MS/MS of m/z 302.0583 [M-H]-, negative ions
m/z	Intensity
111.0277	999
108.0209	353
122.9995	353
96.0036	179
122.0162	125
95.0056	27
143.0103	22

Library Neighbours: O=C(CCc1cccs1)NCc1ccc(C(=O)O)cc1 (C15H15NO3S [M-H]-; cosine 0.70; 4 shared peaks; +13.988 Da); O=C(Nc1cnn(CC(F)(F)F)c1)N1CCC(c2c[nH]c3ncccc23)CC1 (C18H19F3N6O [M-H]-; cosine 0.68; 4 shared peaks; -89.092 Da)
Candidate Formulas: C12H12F3N3OS (+0.9 ppm), C7H15F2N5O2S2 (+6.8 ppm), C11H10N7O2P (+7.3 ppm); 55 CHNOPSFCl formulas within 10 ppm
Formula: C12H12F3N3OS
Fragments: 122.0162 C5HFN3-; 111.0277 C6H7S-; 108.0209 C4H2N3O-
Groups: amide; thiophene; pyrazole; trifluoromethyl
Smiles: O=C(Nc1cnn(CC(F)(F)F)c1)c1ccc(CC)s1
Instrument: Bruker timsTOF Pro 2
Collision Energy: 60 eV
Ccs: 169.4
